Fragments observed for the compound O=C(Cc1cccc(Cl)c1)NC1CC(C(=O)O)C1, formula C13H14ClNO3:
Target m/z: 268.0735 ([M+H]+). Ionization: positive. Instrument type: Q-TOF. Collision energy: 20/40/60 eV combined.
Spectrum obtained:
mz: [89.039,90.047,98.061,99.000,99.045,116.070,125.016,250.064]
y: [0.10,0.04,1.00,0.03,0.03,0.03,0.88,0.27]
Ion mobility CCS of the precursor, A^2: 163.0
